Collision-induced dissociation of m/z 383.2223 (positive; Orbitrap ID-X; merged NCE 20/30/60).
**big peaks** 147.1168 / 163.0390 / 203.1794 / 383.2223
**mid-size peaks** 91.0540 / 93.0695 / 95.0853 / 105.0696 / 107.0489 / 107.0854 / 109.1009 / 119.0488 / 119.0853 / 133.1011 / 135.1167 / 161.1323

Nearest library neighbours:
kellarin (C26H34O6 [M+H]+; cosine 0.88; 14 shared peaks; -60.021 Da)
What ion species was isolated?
[M+H]+
What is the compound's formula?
C24H30O4
MS2 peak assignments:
203.1794 C15H23+, 163.0390 C9H7O3+, 147.1168 C11H15+, 133.1011 C10H13+, 91.0540 C7H7+
npclassifier:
Shikimates and Phenylpropanoids; Coumarins
Functional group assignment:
alcohol; benzene ring
Please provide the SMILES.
C=C1CCC2C(C)(C)C(O)CCC2(C)C1COc1ccc2ccc(=O)oc2c1
Name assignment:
Gummosin
